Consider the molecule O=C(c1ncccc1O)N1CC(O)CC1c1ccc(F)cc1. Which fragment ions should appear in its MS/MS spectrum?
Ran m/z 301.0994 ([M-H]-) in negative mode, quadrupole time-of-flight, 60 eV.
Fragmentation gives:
major [30-100%] | 119.0250 [C6H3N2O-] 94.0292 [C5H4NO-]
moderate [5-30%] | 122.0251 [C6H4NO2-] 117.0449 [C7H5N2-]
minor [0-5%] | 236.0489 134.0425 [C8H5FN-] 133.0421 93.0201 [C5H3NO-]
CCS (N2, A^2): 176.8
